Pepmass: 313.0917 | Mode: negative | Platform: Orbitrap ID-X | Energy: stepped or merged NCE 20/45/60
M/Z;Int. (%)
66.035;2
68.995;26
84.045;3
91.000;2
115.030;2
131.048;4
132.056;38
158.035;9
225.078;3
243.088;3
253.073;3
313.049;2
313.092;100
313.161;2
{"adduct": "[M-H]-", "precursor_ion": "C13H12F3N4O2-", "formula": "C13H13F3N4O2", "groups": "amide; pyridine; morpholine; pyrazole; trifluoromethyl", "smiles": "Nc1ccn2ncc(C(=O)N3CCOC(C(F)(F)F)C3)c2c1"}
